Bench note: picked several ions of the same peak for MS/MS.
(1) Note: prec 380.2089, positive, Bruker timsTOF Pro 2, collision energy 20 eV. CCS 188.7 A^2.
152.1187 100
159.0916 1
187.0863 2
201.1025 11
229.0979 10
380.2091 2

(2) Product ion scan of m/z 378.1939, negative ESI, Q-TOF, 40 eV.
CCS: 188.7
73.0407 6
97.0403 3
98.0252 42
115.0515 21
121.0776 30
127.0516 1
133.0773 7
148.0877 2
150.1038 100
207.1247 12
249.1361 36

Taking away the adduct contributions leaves 379.2016 from 380.2089 as [M+H]+, 379.2012 from 378.1939 as [M-H]-.
Question: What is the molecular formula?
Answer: C21H25N5O2
Question: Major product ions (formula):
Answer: from the [M+H]+ precursor, 229.0979 C13H13N2O2+, 201.1025 C12H13N2O+, 152.1187 C8H14N3+
Question: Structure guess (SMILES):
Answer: CC(=O)NC(Cc1c[nH]c2ccccc12)C(=O)N1CCC(c2ccn[nH]2)CC1
